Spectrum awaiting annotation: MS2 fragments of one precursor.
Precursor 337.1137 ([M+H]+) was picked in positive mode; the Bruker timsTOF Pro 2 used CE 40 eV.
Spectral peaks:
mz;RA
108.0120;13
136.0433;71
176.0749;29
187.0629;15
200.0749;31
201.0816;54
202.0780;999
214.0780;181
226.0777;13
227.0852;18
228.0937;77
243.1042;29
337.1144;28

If [M+H]+ is correct, the neutral compound is 337.1137 - 1.0073 = 336.1064 Da.
Only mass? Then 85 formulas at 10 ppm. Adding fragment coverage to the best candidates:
C16H21N2O2PS +0.9 ppm, 100%
C15H17FN4O2S +2.4 ppm, 100%
C10H18ClFN8S +4.9 ppm, 100%
Fragments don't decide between C15H17FN4O2S and C16H21N2O2PS here. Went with C15H17FN4O2S (+2.4 ppm, RDBE 9).
Which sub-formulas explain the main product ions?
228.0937 C13H11FN3+, loss of C2H7NO2S
214.0780 C12H9FN3+, loss of C3H9NO2S
202.0780 C11H9FN3+, loss of C4H9NO2S
136.0433 C4H10NO2S+, loss of C11H8FN3
These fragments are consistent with N-{2-[(3-cyano-6-fluoro-8-methylquinolin-4-yl)amino]ethyl}ethane-1-sulfonamide, C15H17FN4O2S (CCS(=O)(=O)NCCNc1c(C#N)cnc2c(C)cc(F)cc12).
